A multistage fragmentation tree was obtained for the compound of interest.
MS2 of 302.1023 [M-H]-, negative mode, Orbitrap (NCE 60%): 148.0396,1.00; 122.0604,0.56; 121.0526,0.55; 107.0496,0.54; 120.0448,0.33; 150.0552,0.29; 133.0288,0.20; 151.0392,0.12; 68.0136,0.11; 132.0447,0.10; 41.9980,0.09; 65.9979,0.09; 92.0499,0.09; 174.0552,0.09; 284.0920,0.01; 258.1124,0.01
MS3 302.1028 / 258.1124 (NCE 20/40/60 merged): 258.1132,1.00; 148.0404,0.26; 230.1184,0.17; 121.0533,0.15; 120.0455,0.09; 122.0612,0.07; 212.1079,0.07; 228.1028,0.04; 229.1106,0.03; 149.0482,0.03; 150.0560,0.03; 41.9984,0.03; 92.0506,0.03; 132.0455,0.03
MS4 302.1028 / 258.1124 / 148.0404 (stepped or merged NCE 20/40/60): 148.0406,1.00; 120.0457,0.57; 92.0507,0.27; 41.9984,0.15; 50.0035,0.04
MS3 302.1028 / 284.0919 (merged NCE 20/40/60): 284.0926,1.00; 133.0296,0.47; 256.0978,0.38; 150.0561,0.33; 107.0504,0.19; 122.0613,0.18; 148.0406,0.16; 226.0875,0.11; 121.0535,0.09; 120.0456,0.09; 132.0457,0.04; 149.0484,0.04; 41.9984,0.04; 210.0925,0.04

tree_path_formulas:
C16H16NO5-, minus CO2 gives C15H16NO3-, minus C7H10O gives C8H6NO2-
C16H16NO5-, minus H2O gives C16H14NO4-
Chemical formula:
C16H17NO5
Predicted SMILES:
Cc1cc2c(cc1NC(=O)C1CC=CCC1C(=O)O)OCO2
